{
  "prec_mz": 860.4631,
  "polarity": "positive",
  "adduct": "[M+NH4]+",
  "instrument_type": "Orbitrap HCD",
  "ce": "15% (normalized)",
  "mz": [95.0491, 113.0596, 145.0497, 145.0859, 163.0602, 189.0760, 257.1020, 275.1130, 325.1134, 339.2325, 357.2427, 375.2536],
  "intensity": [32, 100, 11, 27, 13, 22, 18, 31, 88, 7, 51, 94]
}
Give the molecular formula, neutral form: C42H66O17
Biosynthesis-based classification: Terpenoids; Steroids
Deduced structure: COC1CC(OC2CCC3(C)C(CCC4C3CCC3(C)C(C5=CC(=O)OC5)CCC43O)C2)OC(C)C1OC1OC(COC2OC(CO)C(O)C(O)C2O)C(O)C(O)C1O
Identified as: Echujin
